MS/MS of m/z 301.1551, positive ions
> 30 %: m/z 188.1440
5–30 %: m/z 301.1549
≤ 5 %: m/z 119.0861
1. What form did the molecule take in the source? [M+H]+
2. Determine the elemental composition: C17H20N2O3
3. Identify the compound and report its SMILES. C1C(c2ccc(CC)cc2)CCN1Cc1nc(C(=O)O)co1
4. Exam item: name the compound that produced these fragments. 2-{[3-(4-ethylphenyl)pyrrolidin-1-yl]methyl}-1,3-oxazole-4-carboxylic acid
5. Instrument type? Bruker timsTOF Pro 2
6. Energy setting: 20 eV
7. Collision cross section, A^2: 174.4
